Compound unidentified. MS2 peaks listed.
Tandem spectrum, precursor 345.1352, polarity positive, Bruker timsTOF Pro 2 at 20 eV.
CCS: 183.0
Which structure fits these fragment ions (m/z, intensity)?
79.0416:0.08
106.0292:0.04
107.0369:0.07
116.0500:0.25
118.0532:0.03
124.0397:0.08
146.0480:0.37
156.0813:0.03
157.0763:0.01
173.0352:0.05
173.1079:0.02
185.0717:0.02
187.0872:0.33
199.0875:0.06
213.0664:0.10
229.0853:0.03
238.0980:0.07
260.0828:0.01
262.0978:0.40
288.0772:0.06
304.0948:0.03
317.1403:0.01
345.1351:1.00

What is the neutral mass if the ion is [M+H]+? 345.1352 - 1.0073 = 344.1279 Da.
Within 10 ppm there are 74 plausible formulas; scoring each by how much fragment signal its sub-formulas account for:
C12H18ClFN8O +0.9 ppm, 96%
C11H18FN8O2P +1.4 ppm, 96%
C20H16N4O2 +1.7 ppm, 99%
C10H14F2N10O2 +2.9 ppm, 99%
C12H20N6O4S +3.6 ppm, 88%
Parsimony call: C20H16N4O2 (+1.7 ppm, RDBE 15) beats C10H14F2N10O2, which covers the fragments equally but needs more heteroatom kinds.
Diagnostic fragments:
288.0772 C17H10N3O2+, loss of C3H7N
262.0978 C16H12N3O+, loss of C4H5NO
238.0980 C14H12N3O+, loss of C6H5NO
213.0664 C12H9N2O2+, loss of C8H8N2
146.0480 C8H6N2O+, loss of C12H11N2O
116.0500 C8H6N+, loss of C12H11N3O2
79.0416 C5H5N+, loss of C15H12N3O2
Which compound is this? N-[(3-cyanophenyl)methyl]-N-(prop-2-en-1-yl)-5-(pyridin-4-yl)-1,2-oxazole-3-carboxamide, C20H16N4O2, SMILES C=CCN(Cc1cccc(C#N)c1)C(=O)c1cc(-c2ccncc2)on1.
